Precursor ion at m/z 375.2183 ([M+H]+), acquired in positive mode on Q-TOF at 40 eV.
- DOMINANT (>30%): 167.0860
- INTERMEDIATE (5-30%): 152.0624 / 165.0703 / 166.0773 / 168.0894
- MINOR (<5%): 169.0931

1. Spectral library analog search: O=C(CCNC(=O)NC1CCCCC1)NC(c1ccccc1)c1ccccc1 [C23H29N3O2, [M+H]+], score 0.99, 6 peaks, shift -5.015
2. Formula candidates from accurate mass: C23H26N4O (+1.0 ppm), C23H34S2 (+2.2 ppm), C22H31ClN2O (-3.9 ppm), C21H36Cl2O (-8.8 ppm), C12H32Cl2N8O (+9.1 ppm); 52 CHNOPSFCl formulas within 10 ppm
3. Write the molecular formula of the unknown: C23H26N4O
4. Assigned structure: Cc1cc(C(=O)N2CCN(C(c3ccccc3)c3ccccc3)CC2)nn1C
